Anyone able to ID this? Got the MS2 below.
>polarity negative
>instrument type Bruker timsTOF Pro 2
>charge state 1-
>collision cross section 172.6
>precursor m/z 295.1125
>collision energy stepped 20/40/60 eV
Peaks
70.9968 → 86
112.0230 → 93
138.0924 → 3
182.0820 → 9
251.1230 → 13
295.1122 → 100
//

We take [M-H]-, so the intact neutral weighs 295.1125 + 1.0073 = 296.1198 Da.
Tolerance 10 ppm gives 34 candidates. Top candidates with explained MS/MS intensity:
C14H20N2O3S +1.1 ppm, 100%
C11H21FN2O4S -2.8 ppm, 100%
C9H21ClN6OS +3.9 ppm, 94%
C8H21N6O2PS +4.5 ppm, 100%
C12H19F3N2OS +9.3 ppm, 94%
Coverage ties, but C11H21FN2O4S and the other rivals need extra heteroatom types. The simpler C14H20N2O3S is right (+1.1 ppm; RDBE 6).
Key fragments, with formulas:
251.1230 C13H19N2OS-, loss of carbon dioxide (CO2)
182.0820 C9H12NO3-, loss of C5H7NS
138.0924 C8H12NO-, loss of C6H7NO2S
112.0230 C5H6NS-, loss of C9H13NO3
The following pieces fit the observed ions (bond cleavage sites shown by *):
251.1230 *CCC1CCCCN1C(=O)c1sc(C)nc1C
182.0820 *C(=O)N1CCCCC1CCC(=O)O
112.0230 *c1sc(C)nc1C
We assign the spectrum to 3-[1-(2,4-dimethyl-1,3-thiazole-5-carbonyl)piperidin-2-yl]propanoic acid, formula C14H20N2O3S, SMILES Cc1nc(C)c(C(=O)N2CCCCC2CCC(=O)O)s1.
